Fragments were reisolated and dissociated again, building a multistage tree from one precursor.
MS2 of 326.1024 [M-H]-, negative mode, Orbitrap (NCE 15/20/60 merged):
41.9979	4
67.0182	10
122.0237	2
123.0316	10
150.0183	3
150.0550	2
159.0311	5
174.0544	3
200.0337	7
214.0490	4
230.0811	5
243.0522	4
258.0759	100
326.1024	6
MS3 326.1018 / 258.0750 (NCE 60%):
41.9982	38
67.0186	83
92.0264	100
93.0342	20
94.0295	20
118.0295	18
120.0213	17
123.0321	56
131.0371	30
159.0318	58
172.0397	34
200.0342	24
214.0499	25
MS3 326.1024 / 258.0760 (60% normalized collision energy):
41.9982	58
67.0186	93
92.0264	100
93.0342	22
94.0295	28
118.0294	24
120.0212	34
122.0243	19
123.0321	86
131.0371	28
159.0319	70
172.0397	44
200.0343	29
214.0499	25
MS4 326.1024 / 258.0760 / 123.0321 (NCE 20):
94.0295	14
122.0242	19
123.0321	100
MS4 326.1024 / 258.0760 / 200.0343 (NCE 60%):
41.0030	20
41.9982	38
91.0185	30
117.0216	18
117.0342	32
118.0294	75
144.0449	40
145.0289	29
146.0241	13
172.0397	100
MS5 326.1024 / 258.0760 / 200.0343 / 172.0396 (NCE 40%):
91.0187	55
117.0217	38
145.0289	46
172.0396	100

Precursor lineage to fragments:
C18H16NO5-, minus C4H4O gives C14H12NO4-, minus C8H7O2 gives C6H5NO2-
C18H16NO5-, minus C4H4O gives C14H12NO4-, minus C3H6O gives C11H6NO3-, minus CO gives C10H6NO2-
Q: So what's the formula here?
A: C18H17NO5
Q: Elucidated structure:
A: COc1ccc(C(=O)NCC(O)(c2ccoc2)c2ccco2)cc1
